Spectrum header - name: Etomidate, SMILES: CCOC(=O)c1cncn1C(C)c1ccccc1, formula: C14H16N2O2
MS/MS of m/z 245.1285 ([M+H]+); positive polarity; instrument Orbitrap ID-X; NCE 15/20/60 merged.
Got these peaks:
- dominant [over 30%]: 113.0345	141.0659
- intermediate [5 to 30%]: 95.0239	105.0698
- minor [up to 5%]: 79.0541	95.0490	103.0541
